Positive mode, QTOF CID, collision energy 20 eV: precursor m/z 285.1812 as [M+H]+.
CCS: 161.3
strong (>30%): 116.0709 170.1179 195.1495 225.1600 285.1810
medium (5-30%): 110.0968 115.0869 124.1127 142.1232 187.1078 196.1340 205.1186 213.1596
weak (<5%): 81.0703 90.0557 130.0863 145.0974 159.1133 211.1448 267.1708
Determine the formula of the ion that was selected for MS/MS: C14H25N2O4+. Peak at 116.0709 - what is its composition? C5H10NO2+. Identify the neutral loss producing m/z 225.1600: C2H4O2. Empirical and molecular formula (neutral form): C14H24N2O4. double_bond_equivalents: 4. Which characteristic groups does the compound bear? amide; methoxy; piperazine. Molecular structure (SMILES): COCC(=O)N1CCN(C(=O)COC)C2CCCCC21.
